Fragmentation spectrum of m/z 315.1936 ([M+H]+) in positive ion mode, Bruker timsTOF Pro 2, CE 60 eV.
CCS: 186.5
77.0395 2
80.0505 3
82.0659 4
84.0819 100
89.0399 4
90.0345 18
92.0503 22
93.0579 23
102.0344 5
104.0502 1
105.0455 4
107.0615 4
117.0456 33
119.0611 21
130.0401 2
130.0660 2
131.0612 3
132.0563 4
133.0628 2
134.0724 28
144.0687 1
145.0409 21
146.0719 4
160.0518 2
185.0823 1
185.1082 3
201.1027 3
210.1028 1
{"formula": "C16H22N6O", "precursor_ion": "C16H23N6O+", "fragments": "93.0579 C6H7N+; 92.0503 C6H6N+; 84.0819 C5H10N+", "smiles": "CC(C)n1nnnc1-c1cccc(NC(=O)C2CCCNC2)c1"}
